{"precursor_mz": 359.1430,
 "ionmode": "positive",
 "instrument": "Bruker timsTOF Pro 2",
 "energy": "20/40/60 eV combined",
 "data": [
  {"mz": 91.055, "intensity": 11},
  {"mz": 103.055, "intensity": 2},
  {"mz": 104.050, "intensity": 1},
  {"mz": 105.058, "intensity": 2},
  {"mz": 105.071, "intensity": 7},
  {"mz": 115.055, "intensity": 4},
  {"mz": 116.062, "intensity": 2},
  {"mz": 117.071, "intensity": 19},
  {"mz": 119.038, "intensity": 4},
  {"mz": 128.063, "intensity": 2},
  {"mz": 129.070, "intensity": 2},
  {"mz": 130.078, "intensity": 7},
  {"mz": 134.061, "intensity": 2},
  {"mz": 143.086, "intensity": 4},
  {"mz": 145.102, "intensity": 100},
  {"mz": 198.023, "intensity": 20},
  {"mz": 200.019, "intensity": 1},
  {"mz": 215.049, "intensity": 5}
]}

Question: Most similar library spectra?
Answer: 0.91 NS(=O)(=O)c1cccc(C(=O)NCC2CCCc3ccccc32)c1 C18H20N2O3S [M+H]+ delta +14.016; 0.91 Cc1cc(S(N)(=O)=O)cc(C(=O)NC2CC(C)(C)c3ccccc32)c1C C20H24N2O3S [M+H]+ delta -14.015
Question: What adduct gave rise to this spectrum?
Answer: [M+H]+
Question: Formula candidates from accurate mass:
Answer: C12H28ClN4O2PS (-0.5 ppm), C19H22N2O3S (+1.7 ppm), C11H18N8O6 (+2.2 ppm); 92 CHNOPSFCl formulas within 10 ppm
Question: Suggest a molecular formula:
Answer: C19H22N2O3S
Question: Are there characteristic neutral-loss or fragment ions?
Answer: 91.055 = benzyl/tropylium
Question: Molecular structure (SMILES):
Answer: CC1(C)CC(NC(=O)c2ccccc2NS(C)(=O)=O)c2ccccc21
